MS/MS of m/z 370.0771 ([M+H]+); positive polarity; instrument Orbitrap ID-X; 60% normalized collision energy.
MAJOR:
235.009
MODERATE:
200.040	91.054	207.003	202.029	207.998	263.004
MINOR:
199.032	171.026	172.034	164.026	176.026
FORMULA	C19H16ClN3OS
SMILES	O=C(CSc1ccc(-c2ccc(Cl)cc2)nn1)NCc1ccccc1
